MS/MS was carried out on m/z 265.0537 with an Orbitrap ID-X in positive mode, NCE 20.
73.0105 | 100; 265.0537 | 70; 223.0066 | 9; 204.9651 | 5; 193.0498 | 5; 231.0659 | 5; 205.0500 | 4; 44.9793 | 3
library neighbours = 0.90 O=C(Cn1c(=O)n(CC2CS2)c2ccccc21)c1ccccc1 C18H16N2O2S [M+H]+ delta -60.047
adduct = [M+H]+
formula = C13H12O4S
rdbe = 8
smiles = Cc1cc(=O)c2c(O)cc(OCC3CS3)cc2o1
name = HSP27 inhibitor J2
